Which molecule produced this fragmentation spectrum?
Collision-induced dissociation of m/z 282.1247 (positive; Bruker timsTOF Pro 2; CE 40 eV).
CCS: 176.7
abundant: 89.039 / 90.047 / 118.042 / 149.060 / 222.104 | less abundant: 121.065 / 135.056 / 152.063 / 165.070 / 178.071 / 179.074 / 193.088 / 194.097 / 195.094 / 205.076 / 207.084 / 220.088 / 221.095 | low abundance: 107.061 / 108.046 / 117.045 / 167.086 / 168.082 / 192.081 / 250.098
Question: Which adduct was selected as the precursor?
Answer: [M+H]+
Question: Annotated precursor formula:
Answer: C16H16N3O2+
Question: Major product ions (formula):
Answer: 222.104 C14H12N3+, 220.088 C14H10N3+, 149.060 C9H9O2+, 121.065 C8H9O+, 117.045 C7H5N2+, 90.047 C7H6+, 89.039 C7H5+
Question: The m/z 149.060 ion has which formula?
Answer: C9H9O2+
Question: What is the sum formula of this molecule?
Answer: C16H15N3O2
Question: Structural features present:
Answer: amide, methoxy, benzene ring, pyrazole
Question: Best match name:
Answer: N-(1H-indazol-7-yl)-4-(methoxymethyl)benzamide
Question: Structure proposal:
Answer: COCc1ccc(C(=O)Nc2cccc3cn[nH]c23)cc1
